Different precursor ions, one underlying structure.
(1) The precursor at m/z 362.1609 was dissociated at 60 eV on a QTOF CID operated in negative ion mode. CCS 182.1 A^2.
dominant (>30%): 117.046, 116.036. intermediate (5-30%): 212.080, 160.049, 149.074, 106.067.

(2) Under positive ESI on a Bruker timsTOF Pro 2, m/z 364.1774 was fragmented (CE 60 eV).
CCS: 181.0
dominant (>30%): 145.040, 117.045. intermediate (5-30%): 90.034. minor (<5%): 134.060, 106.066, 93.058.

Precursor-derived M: 363.1682 from 362.1609 as [M-H]-, 363.1701 from 364.1774 as [M+H]+.
formula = C20H21N5O2
fragments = from the [M-H]- precursor, 149.074 C8H9N2O-; 117.046 C7H5N2-; 116.036 C7H4N2-; 106.067 C7H8N-
name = N-[(3R)-1-(1H-indazole-4-carbonyl)pyrrolidin-3-yl]-3-(pyridin-3-yl)propanamide
smiles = O=C(CCc1cccnc1)NC1CCN(C(=O)c2cccc3[nH]ncc23)C1
